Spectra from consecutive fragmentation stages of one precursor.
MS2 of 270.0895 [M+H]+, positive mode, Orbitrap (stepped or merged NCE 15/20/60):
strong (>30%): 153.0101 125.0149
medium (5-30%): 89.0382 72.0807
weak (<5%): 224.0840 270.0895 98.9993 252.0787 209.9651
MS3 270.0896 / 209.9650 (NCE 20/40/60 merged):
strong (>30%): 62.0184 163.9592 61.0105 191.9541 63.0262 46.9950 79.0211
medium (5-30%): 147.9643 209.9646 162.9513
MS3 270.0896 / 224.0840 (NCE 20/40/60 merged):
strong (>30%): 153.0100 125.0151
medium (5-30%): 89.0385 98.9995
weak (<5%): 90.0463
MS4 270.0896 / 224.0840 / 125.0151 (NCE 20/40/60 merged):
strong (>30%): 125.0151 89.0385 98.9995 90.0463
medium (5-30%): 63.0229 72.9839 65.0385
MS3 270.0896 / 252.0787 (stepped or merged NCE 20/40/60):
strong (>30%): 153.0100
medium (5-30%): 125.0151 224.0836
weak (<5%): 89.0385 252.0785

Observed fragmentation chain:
C13H17ClNO3+, minus CH2O2 gives C12H15ClNO+, minus C5H9NO gives C7H6Cl+
C13H17ClNO3+, minus H2O gives C13H15ClNO2+
- State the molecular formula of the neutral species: C13H16ClNO3
- Tentative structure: CN(C(=O)c1ccc(C)cc1Cl)C(CC)C(=O)O
